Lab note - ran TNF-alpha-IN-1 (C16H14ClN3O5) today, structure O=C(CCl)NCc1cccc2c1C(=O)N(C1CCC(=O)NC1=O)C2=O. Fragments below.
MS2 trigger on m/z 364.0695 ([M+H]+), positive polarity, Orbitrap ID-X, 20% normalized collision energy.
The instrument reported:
-----
84.0441=46
178.0502=9
253.0378=100
271.0719=93
288.1003=9
291.0538=17
364.0700=26
-----
